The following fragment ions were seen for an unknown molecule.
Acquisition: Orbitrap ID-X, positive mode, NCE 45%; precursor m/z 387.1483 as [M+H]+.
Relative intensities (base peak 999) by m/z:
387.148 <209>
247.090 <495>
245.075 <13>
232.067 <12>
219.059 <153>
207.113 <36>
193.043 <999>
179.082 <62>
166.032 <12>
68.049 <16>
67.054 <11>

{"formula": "C19H22N4O3S", "name": "3-cyclopropyl-1-[1-(5-methoxy-1,3-benzothiazol-2-yl)piperidin-4-yl]imidazolidine-2,4-dione", "smiles": "COc1ccc2sc(N3CCC(N4CC(=O)N(C5CC5)C4=O)CC3)nc2c1"}
